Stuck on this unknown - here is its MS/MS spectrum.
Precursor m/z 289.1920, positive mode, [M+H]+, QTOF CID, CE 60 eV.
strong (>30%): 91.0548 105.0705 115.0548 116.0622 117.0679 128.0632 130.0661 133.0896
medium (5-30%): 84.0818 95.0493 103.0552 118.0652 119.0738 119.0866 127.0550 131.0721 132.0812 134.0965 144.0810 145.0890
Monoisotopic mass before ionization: 288.1838. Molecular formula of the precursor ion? C17H25N2O2+. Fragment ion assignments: 133.0896 C9H11N+; 130.0661 C9H8N+; 128.0632 C10H8+; 116.0622 C9H8+; 115.0548 C9H7+; 105.0705 C8H9+; 91.0548 C7H7+; 84.0818 C5H10N+. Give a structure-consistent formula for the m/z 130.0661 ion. C9H8N+. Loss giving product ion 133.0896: C8H14NO2. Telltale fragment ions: 91.0548 = benzyl/tropylium. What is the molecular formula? C17H24N2O2. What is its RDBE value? 7. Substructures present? amide, primary amine, benzene ring, morpholine. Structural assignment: Cc1ccccc1C1CN(C(=O)C2CCCC2N)CCO1.
